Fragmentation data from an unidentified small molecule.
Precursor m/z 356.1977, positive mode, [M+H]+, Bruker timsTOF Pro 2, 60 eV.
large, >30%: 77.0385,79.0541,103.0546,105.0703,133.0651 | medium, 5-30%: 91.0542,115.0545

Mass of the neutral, [M+H]+ basis: 356.1977 - 1.0073 = 355.1904 Da
Mass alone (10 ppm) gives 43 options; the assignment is C20H25N3O3, error +2.3 ppm, RDBE 10.
Proposed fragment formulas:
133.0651 C9H9O+, loss of C11H17N3O2
105.0703 C8H9+, loss of C12H17N3O3
103.0546 C8H7+, loss of C12H19N3O3
79.0541 C6H7+, loss of C14H19N3O3
77.0385 C6H5+, loss of C14H21N3O3; phenyl
Each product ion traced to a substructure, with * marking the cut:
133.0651 *C(=O)c1ccccc1CC
105.0703 *c1ccccc1CC
103.0546 *c1ccccc1CC
79.0541 *c1ccccc1*
Solution: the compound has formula C20H25N3O3 and SMILES CCc1ccccc1C(=O)NCC1CC(c2nc(C3CC3)no2)CC1O.
